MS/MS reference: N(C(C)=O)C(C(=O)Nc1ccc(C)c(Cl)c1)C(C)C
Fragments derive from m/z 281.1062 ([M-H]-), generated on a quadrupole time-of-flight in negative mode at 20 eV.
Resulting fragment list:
large (>30%): m/z 140.0271 239.0956 281.1065
medium (5-30%): m/z 140.0716
